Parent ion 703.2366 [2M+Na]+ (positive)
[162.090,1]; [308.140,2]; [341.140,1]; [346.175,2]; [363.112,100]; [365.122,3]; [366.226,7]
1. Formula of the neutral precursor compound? C19H17FN2O3
2. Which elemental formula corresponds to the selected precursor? C38H34F2N4NaO6+
3. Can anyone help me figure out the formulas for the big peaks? 363.112 C19H17FN2NaO3+
4. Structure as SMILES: O(CC(=O)N1CC(O)CC1c1cccc(F)c1)c1ccccc1C#N
5. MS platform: Bruker timsTOF Pro 2
6. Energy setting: 20/40/60 eV combined
7. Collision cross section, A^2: 260.3
